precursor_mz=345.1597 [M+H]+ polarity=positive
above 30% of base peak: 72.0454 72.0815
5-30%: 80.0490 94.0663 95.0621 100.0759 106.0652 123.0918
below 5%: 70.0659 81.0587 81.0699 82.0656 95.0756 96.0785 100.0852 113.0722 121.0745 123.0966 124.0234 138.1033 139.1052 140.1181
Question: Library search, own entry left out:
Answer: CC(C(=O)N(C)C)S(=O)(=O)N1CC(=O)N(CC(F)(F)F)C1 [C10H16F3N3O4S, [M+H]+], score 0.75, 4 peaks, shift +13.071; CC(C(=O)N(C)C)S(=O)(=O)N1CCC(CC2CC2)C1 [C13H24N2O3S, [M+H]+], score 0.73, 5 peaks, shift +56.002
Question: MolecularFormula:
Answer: C14H24N4O4S
Question: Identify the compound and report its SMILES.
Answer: Cc1nc(CC2CCCN(S(=O)(=O)C(C)C(=O)N(C)C)C2)no1
Question: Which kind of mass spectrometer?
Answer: Bruker timsTOF Pro 2
Question: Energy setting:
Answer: 60 eV
Question: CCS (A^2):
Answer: 170.1
